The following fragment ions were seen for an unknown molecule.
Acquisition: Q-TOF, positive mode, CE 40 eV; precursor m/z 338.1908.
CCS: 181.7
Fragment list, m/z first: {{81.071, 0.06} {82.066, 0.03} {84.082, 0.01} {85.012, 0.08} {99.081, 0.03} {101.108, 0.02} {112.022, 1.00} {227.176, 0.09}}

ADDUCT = [M+H]+
FORMULA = C17H27N3O2S
RDBE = 6
SMILES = CCC1CCC(C(=O)N(Cc2scnc2C)CC2CCNC2)O1
NAME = 5-ethyl-N-[(4-methyl-1,3-thiazol-5-yl)methyl]-N-[(pyrrolidin-3-yl)methyl]oxolane-2-carboxamide
